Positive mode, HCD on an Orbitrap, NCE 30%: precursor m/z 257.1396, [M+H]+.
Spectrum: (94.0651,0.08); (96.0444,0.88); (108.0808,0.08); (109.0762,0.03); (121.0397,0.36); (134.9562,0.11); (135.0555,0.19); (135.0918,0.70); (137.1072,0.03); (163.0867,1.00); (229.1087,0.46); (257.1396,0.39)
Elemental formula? C14H16N4O. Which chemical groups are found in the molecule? amide, pyridine, pyrazole. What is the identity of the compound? 4-cyclobutyl-1-methyl-N-(pyridin-4-yl)-1H-pyrazole-5-carboxamide. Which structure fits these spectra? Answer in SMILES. Cn1ncc(C2CCC2)c1C(=O)Nc1ccncc1.
